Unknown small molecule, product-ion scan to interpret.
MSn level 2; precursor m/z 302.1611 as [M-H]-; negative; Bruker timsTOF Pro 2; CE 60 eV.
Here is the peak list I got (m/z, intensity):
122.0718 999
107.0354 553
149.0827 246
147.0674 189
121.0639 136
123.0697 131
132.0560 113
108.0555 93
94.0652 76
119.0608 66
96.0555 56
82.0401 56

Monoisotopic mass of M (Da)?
303.1695
What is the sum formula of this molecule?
C15H21N5O2
Which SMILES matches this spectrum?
COC1CC(c2nc(C)n[nH]2)N(C(=O)c2[nH]c(C)cc2C)C1
